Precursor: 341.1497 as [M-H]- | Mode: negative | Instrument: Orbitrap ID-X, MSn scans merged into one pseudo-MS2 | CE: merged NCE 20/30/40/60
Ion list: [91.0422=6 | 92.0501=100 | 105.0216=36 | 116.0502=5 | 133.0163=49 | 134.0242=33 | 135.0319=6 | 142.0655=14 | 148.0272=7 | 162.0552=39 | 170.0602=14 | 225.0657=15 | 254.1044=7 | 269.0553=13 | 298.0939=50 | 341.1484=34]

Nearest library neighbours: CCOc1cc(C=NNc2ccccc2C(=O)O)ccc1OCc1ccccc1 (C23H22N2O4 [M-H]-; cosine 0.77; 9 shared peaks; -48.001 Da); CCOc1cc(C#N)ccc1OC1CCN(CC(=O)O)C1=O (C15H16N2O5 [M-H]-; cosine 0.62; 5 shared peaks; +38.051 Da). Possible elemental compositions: C17H24F2N2OS (-2.2 ppm), C19H22N2O4 (-2.9 ppm), C12H27N2O7P (+4.1 ppm), C19H28ClFS (-4.2 ppm); 26 CHNOPSFCl formulas within 5 ppm. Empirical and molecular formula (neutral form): C19H22N2O4. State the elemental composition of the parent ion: C19H21N2O4-. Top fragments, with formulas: 298.0939 C16H14N2O4-; 269.0553 C14H9N2O4-; 225.0657 C13H9N2O2-; 170.0602 C11H8NO-; 162.0552 C9H8NO2-; 142.0655 C10H8N-; 134.0242 C7H4NO2-; 92.0501 C6H6N-. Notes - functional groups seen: carboxylic acid, aniline nitrogen, benzene ring. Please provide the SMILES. CCOc1cc(C=NNc2ccccc2C(=O)O)ccc1OC(C)C.
